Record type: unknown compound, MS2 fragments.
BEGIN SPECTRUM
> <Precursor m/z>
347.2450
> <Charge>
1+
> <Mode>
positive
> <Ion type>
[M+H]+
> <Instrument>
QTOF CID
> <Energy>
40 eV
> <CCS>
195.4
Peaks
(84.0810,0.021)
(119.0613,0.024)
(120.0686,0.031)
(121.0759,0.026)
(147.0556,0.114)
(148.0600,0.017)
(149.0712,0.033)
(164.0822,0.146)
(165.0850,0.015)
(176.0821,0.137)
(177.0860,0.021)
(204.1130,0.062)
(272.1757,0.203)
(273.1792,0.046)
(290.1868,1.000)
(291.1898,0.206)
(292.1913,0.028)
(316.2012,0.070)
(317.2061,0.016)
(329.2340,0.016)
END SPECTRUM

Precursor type [M+H]+; M(neutral) = 347.2450 - 1.0073 = 346.2377 Da.
Candidates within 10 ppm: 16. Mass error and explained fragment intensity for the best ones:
C19H30N4O2 +2.4 ppm, 86%
C14H31ClN8 +4.9 ppm, 69%
C12H27FN10O +6.9 ppm, 63%
m/z 329.2340 is explained by C19H30N4O2 as C19H29N4O+; no subformula of C14H31ClN8 matches it.
Given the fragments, C19H30N4O2 is the most plausible formula (+2.4 ppm; RDBE 7).
Annotated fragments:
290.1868 C16H24N3O2+, loss of C3H7N
272.1757 C16H22N3O+, loss of C3H9NO
176.0821 C9H10N3O+, loss of C10H21NO
164.0822 C8H10N3O+, loss of C11H21NO
147.0556 C8H7N2O+, loss of C11H24N2O
Fragment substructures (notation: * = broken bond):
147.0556 *CCNC(=O)c1ccnc(*)c1
What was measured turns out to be CN1CCN(c2cc(C(=O)NCCC3CCCCC3O)ccn2)CC1, i.e. C19H30N4O2.
